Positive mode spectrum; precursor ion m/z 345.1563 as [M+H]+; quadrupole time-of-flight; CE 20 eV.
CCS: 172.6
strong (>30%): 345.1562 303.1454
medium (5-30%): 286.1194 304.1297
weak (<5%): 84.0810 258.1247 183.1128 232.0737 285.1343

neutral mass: 344.1485
formula: C17H20N4O4
neutral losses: C2H2O (ketene) to 303.1454
diagnostic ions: 84.0810 = tetrahydropyridinium (piperidine type)
smiles: N1(C(=O)COc2ccc(-c3nnco3)cc2)CCCC(NC(C)=O)C1
